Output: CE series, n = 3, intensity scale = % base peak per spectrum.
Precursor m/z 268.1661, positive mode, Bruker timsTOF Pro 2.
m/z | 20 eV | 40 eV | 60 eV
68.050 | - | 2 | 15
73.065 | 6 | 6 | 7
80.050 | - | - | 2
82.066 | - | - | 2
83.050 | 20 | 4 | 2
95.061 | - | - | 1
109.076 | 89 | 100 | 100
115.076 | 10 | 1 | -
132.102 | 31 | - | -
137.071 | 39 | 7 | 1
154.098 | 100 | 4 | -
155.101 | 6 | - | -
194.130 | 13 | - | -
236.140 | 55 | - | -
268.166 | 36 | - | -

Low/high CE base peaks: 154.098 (C7H12N3O+) / 109.076 (C6H9N2+).
Adduct: [M+H]+
Fragments: 236.140 C12H18N3O2+, 194.130 C10H16N3O+, 154.098 C7H12N3O+, 137.071 C7H9N2O+, 132.102 C6H14NO2+, 109.076 C6H9N2+, 83.050 C5H7O+, 68.050 C4H6N+
Formula: C13H21N3O3
Smiles: COC(=O)CC(C)(C)NC(=O)Cc1c(C)n[nH]c1C
